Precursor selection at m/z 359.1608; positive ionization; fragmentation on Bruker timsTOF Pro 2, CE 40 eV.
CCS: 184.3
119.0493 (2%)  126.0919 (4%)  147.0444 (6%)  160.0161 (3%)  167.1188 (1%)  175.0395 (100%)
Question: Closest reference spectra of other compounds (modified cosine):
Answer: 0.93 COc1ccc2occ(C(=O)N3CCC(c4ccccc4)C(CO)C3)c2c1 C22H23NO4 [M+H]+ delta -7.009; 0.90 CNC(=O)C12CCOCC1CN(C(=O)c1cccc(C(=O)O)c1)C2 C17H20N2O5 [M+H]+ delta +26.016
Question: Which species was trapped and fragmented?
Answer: [M+H]+
Question: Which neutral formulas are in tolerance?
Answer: C19H22N2O5 (+1.8 ppm), C17H19FN6O2 (-5.1 ppm), C14H28F2N2O2S2 (-7.0 ppm); 76 CHNOPSFCl formulas within 10 ppm
Question: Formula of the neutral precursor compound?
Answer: C19H22N2O5
Question: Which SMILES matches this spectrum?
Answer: CNC(=O)C12CCOCC1CN(C(=O)c1coc3ccc(OC)cc13)C2
